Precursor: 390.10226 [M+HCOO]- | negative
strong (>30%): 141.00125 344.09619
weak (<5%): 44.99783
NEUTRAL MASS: 345.1035
FORMULA: C18H19NO4S
PRECURSOR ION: C19H20NO6S-
NEUTRAL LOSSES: CH2O2 (formic acid from the adduct) to 344.09619
SMILES: CC(=O)c1cccc(NC(=O)CCCS(=O)(=O)c2ccccc2)c1
INSTRUMENT: Orbitrap ID-X
COLLISION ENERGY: 20% (normalized)
